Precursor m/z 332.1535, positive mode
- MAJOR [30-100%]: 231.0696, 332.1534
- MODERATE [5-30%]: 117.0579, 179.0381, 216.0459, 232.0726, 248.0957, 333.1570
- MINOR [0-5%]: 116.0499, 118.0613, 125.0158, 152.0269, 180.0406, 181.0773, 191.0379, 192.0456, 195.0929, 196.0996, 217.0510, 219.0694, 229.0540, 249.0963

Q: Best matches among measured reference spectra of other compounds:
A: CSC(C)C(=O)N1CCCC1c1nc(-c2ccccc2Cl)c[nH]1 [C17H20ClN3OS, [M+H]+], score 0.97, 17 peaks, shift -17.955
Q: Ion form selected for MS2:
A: [M+H]+
Q: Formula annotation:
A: C18H22ClN3O
Q: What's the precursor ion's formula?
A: C18H23ClN3O+
Q: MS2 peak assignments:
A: 248.0957 C13H15ClN3+, 231.0696 C13H12ClN2+, 179.0381 C9H8ClN2+
Q: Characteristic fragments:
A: 125.0158 = chlorobenzyl
Q: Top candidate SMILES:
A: CCC(C)C(=O)N1CCCC1c1nc(-c2ccccc2Cl)c[nH]1
Q: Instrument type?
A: Bruker timsTOF Pro 2
Q: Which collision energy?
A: stepped 20/40/60 eV
Q: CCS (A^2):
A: 179.5
